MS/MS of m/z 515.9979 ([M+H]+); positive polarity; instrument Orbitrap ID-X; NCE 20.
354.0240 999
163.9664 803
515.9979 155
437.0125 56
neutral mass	514.9921
candidate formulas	C10H19Cl2F3N3O9PS (-0.5 ppm), C20H6F5NO10 (-1.1 ppm), C20H13Cl2F2N3O5S (-2.9 ppm), C22H15Cl2F3NO2PS (+3.1 ppm); 267 CHNOPSFCl formulas within 5 ppm
formula	C20H13Cl2F2N3O5S
class	Dibenzofurans
groups	amide; aniline nitrogen; sulfonamide; benzene ring; pyridine; furan; aryl chloride
smiles	CS(=O)(=O)Nc1ccc2oc3c(OC(F)F)ccc(C(=O)Nc4c(Cl)cncc4Cl)c3c2c1
name	Oglemilast
